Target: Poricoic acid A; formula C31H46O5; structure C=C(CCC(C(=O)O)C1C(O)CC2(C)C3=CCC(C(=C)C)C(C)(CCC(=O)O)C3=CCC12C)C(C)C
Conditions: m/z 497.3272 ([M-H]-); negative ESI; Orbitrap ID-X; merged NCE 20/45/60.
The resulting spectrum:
497.325:100 423.289:27 425.306:3 213.128:3 211.149:3
